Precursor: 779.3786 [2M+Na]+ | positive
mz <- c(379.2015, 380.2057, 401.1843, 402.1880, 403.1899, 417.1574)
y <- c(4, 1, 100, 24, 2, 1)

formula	C23H26N2O3
fragments	401.1843 C23H26N2NaO3+
instrument	Bruker timsTOF Pro 2
collision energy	40 eV
ccs	280.7
